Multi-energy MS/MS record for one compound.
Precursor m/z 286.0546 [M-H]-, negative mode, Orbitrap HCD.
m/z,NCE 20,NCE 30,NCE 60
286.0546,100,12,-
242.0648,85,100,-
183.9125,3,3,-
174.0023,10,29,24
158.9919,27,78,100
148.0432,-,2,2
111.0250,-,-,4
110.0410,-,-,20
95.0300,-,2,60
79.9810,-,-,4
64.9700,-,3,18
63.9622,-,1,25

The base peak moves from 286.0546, C12H13FNO4S-, at the lowest energy to 158.9919, C6H4FO2S-, at the highest.
Label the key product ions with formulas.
242.0648 C11H13FNO2S-; 158.9919 C6H4FO2S-; 95.0300 C6H4F-; 64.9700 HO2S-; 63.9622 O2S-
Write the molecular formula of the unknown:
C12H14FNO4S
Proposed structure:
O=C(O)C1CCN(S(=O)(=O)c2ccc(F)cc2)CC1
Common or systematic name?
1-[(4-fluorophenyl)sulfonyl]-4-piperidinecarboxylic acid
